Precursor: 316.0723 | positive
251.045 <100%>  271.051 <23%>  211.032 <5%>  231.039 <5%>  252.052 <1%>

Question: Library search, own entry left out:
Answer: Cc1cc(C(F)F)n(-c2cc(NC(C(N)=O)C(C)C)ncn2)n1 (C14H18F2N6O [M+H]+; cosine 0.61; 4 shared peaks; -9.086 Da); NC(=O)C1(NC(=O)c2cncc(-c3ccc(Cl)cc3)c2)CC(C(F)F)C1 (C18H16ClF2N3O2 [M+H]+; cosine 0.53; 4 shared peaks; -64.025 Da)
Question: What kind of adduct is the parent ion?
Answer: [M+H]+
Question: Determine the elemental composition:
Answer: C13H12F3N3OS
Question: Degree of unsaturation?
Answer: 8
Question: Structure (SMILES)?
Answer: NC(=O)C1CCCN1c1nc2c(C(F)(F)F)cccc2s1
Question: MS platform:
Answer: Orbitrap ID-X
Question: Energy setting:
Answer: NCE 60%
